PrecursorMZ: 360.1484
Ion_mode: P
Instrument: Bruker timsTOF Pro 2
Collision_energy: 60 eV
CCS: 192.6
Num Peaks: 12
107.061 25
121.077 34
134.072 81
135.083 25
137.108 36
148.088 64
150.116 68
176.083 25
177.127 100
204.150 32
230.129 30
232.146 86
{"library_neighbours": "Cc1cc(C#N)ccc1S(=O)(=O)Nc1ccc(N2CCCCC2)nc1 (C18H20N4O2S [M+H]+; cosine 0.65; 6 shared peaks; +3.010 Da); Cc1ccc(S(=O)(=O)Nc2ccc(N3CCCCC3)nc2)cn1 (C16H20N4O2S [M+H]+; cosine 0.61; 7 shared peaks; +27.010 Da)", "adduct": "[M+H]+", "candidate_formulas": "C13H26FNO7S (-0.8 ppm), C19H22ClN3O2 (+3.0 ppm), C15H20F3N5S (+5.5 ppm); 70 CHNOPSFCl formulas within 10 ppm", "formula": "C19H22ClN3O2", "fragments": "230.129 C13H16N3O+, 204.150 C12H18N3+, 150.116 C9H14N2+, 134.072 C7H8N3+, 121.077 C7H9N2+", "name": "2-(2-chlorophenoxy)-N-[6-(piperidin-1-yl)pyridin-3-yl]propanamide", "smiles": "CC(Oc1ccccc1Cl)C(=O)Nc1ccc(N2CCCCC2)nc1"}
